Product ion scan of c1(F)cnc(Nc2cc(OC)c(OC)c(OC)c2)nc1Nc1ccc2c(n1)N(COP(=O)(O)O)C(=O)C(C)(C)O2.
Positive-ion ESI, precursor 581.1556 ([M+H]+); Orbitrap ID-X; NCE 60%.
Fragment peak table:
69.033   0.38 [C4H5O+]
240.088   0.75 [C12H10N5O+]
310.093   0.94
347.088   0.60
387.119   0.50
405.131   1.00
415.115   0.64
433.127   0.77
